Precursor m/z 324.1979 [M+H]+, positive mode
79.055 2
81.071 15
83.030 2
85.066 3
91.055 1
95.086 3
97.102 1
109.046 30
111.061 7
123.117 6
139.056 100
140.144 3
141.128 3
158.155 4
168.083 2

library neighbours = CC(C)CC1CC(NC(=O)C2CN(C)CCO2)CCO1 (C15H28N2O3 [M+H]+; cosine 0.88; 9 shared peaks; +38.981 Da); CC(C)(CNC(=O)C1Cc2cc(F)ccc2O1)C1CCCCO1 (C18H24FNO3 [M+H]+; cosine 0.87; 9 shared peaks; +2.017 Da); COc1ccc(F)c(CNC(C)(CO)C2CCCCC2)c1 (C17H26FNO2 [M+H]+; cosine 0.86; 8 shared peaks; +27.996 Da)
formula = C18H26FNO3
fragments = 139.056 C8H8FO+; 123.117 C9H15+; 111.061 C7H8F+; 109.046 C7H6F+; 81.071 C6H9+
diagnostic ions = 109.046 = fluorobenzyl
groups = amide, methoxy, benzene ring, aryl fluoride
name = 2-(5-fluoro-2-methoxyphenyl)-N-{[2-(propan-2-yl)oxan-3-yl]methyl}acetamide
smiles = COc1ccc(F)cc1CC(=O)NCC1CCCOC1C(C)C
instrument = Bruker timsTOF Pro 2
collision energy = 40 eV
ccs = 175.4
